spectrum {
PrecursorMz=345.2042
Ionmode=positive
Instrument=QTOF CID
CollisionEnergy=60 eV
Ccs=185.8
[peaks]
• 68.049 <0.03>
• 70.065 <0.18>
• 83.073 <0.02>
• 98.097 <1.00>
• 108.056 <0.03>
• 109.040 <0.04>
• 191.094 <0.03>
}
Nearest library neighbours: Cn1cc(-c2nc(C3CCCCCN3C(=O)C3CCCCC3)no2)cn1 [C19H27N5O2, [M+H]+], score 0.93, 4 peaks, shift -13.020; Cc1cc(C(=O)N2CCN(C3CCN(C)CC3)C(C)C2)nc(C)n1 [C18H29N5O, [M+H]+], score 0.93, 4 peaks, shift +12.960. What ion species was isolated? [M+H]+. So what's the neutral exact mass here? 344.1961. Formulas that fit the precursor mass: C15H29N4O3P (-2.3 ppm), C17H24N6O2 (+2.5 ppm), C16H28N2O6 (+6.4 ppm), C18H33O2PS (+8.8 ppm), C10H29N6O5P (+9.4 ppm); 38 CHNOPSFCl formulas within 10 ppm. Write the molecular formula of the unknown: C17H24N6O2. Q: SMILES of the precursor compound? n1cn(C)cc1-c1nnc(C2(C)CN(C(=O)CN(CC)C3CC3)C2)o1.
